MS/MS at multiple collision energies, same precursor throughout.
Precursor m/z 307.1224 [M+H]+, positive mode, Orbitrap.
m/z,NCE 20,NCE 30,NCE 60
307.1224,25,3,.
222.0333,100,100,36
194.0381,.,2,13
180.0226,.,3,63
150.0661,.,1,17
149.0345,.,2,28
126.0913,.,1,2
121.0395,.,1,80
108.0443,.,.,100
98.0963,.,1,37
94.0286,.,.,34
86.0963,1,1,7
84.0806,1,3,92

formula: C14H18N4O2S
name: 5-(2-furyl)-4-methyl-4H-1,2,4-triazol-3-yl 2-oxo-2-(1-piperidinyl)ethyl sulfide
smiles: Cn1c(SCC(=O)N2CCCCC2)nnc1-c1ccco1
